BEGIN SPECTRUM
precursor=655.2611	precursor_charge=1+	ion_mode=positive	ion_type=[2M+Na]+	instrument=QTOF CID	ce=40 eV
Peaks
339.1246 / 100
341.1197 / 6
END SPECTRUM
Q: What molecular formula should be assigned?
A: C16H20N4OS
Q: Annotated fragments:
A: 339.1246 C16H20N4NaOS+
